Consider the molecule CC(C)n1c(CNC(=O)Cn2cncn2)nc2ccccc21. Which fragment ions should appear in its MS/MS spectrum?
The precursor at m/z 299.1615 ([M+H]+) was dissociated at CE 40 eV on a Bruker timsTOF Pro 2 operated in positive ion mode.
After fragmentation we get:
188.082 [19%], 173.108 [7%], 158.075 [2%], 148.087 [2%], 146.072 [12%], 131.061 [100%], 119.061 [3%], 110.035 [9%], 104.050 [3%]
CCS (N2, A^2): 170.0
